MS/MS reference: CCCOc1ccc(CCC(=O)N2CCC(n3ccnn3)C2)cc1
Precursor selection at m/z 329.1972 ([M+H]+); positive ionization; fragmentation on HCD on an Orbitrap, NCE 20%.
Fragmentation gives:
S [>30%]: 70.0649, 139.0976, 329.1971. M [5-30%]: 111.0914, 149.0959. W [<5%]: 94.0649, 107.0490, 260.1647.
